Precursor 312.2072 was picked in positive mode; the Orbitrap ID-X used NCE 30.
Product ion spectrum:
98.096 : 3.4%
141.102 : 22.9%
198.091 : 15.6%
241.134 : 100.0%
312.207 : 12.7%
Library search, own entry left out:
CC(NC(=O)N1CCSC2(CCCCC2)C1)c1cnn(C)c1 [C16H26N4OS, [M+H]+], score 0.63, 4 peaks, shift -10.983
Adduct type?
[M+H]+
Which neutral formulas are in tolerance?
C19H25N3O (+0.5 ppm), C9H23F2N9O (+1.8 ppm), C16H26FN3O2 (-3.2 ppm), C14H25F4N3 (+4.7 ppm); 7 CHNOPSFCl formulas within 5 ppm
Elemental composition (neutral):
C19H25N3O
Assign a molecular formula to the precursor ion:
C19H26N3O+
Write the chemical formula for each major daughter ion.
241.134 C15H17N2O+, 198.091 C13H12NO+, 141.102 C7H13N2O+
Title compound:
1-ETHYL-4-PHENYL-N-[2-(PYRROLIDIN-1-YL)ETHYL]-1H-PYRROLE-2-CARBOXAMIDE
Resolved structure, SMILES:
c1(-c2ccccc2)cc(C(=O)NCCN2CCCC2)n(CC)c1
